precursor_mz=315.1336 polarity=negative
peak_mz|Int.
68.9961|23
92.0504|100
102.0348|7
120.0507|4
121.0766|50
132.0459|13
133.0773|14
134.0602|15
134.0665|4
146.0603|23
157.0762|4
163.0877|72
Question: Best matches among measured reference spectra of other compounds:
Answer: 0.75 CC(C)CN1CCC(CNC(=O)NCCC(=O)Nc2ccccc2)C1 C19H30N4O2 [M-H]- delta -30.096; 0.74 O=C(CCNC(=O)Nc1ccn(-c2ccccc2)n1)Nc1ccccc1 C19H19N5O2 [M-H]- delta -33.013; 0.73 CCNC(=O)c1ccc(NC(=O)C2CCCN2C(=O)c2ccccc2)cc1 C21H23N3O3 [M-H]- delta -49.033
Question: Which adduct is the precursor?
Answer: [M-H]-
Question: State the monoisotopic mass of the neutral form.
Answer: 316.1399
Question: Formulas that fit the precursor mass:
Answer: C11H25ClN2O6 (+2.4 ppm), C15H19F3N2O2 (+3.2 ppm), C10H20N8O2S (-6.7 ppm); 43 CHNOPSFCl formulas within 10 ppm
Question: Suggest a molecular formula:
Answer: C15H19F3N2O2
Question: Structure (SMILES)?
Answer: CC(=O)Nc1ccccc1CN1CCC(O)(C(F)(F)F)CC1
Question: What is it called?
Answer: N-(2-{[4-hydroxy-4-(trifluoromethyl)piperidin-1-yl]methyl}phenyl)acetamide
Question: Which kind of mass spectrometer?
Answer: Bruker timsTOF Pro 2
Question: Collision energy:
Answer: 60 eV
Question: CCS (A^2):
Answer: 163.5
